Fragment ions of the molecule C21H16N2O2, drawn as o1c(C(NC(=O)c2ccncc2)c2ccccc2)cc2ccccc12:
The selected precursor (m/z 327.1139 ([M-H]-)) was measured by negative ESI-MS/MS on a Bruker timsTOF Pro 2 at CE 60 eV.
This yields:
	78.036   140
	93.035   129
	102.034   33
	117.035   1000
	118.030   47
	193.075   22
	194.061   36
	195.081   23
	196.075   22
Ion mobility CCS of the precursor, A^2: 186.0
